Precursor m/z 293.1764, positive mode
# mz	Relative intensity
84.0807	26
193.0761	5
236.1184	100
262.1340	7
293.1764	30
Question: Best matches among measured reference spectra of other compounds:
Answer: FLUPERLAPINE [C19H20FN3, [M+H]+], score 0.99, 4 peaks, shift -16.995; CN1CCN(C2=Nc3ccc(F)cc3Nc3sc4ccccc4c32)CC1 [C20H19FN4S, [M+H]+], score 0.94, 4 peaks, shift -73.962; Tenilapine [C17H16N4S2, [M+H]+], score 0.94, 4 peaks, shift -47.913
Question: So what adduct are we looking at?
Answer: [M+H]+
Question: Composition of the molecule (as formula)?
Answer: C18H20N4
Question: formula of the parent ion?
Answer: C18H21N4+
Question: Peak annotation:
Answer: 262.1340 C17H16N3+, 236.1184 C15H14N3+, 84.0807 C5H10N+
Question: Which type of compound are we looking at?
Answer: Dibenzodiazepines
Question: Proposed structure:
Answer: CN1CCN(C2=Nc3ccccc3Nc3ccccc32)CC1
Question: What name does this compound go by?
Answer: Deschloroclozapine
Question: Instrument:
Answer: Orbitrap ID-X
Question: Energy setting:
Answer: NCE 30
